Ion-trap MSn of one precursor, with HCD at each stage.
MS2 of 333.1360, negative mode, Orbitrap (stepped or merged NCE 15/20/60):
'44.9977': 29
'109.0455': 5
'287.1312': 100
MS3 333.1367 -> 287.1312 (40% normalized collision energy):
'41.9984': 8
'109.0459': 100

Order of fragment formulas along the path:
C16H18FN4O3- -(CH2O2)-> C15H16FN4O-
ADDUCT	[M+HCOO]-
FORMULA	C15H17FN4O
SMILES	Cc1nc2n(n1)CC(NC(=O)Cc1ccc(F)cc1)CC2
